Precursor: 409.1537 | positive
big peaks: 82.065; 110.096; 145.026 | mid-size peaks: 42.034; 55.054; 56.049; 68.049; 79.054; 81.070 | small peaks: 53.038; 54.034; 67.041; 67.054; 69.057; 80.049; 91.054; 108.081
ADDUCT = [M+H]+
NEUTRAL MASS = 408.1461
CANDIDATE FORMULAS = C21H20F4N2O2 (+0.8 ppm), C18H30ClFN2OS2 (-1.9 ppm), C21H23F3N2OS (-4.6 ppm); 87 CHNOPSFCl formulas within 5 ppm
FORMULA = C21H20F4N2O2
PRECURSOR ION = C21H21F4N2O2+
GROUPS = tertiary amine; carbamate; benzene ring; piperidine; aryl fluoride
NAME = Tarafenacin
SMILES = O=C(OC1CN2CCC1CC2)N(Cc1cc(F)c(F)c(F)c1)c1cccc(F)c1
INSTRUMENT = Orbitrap ID-X
COLLISION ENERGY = NCE 60%
